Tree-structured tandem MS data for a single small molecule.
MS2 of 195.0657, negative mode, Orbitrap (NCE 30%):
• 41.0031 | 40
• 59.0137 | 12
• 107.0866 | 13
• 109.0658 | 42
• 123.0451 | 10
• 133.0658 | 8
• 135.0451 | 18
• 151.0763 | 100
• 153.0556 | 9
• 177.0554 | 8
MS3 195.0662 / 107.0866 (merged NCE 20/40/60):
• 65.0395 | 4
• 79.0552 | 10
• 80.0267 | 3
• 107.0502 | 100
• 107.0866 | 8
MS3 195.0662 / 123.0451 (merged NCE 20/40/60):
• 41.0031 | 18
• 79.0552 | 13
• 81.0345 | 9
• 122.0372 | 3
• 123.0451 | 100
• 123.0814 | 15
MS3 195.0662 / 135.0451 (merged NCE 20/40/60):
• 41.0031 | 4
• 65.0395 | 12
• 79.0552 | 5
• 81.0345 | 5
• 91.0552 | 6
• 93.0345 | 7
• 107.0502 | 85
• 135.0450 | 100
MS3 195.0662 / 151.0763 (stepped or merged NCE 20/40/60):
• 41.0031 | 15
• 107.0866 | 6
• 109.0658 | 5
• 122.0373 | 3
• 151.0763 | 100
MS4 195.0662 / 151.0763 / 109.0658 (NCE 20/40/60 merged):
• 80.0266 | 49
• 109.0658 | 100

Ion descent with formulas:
C10H11O4-, minus C2O4 gives C8H11-
C10H11O4-, minus C3H4O2 gives C7H7O2-
C10H11O4-, minus C2H4O2 gives C8H7O2-
C10H11O4-, minus CO2 gives C9H11O2-, minus C2H2O gives C7H9O-
{"adduct": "[M-H]-", "formula": "C10H12O4", "class": "Organoheterocyclic compounds > Pyrans > Pyranones and derivatives", "smiles": "Cc1oc(=O)ccc1CCCC(=O)O"}
